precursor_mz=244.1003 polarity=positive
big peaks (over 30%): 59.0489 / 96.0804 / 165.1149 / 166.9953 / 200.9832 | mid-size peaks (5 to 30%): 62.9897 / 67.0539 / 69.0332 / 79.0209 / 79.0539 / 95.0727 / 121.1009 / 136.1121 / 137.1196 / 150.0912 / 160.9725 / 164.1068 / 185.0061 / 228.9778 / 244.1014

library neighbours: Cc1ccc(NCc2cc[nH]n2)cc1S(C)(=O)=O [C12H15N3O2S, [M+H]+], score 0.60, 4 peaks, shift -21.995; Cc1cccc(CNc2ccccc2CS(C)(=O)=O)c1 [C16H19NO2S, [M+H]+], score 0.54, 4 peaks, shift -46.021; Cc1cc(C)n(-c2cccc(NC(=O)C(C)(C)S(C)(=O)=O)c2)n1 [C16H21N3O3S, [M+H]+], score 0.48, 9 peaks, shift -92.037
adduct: [M+H-H2O]+
neutral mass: 261.1035
candidate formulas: C11H19NO4S (+0.4 ppm), C9H13F2N5O2 (-0.5 ppm), C14H16ClN3 (+1.2 ppm), C8H17F2NO6 (+4.6 ppm); 9 CHNOPSFCl formulas within 5 ppm
formula: C11H19NO4S
instrument: Orbitrap ID-X
collision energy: NCE 20%
